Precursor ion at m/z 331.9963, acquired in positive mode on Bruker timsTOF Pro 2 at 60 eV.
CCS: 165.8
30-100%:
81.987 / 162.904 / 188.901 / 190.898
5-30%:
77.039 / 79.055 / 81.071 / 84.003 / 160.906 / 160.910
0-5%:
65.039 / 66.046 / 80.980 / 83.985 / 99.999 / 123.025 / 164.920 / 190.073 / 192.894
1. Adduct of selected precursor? [M+H]+
2. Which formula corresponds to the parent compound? C12H14BrNO3S
3. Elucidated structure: O=C(NCC(CC1CC1)C(=O)O)c1csc(Br)c1
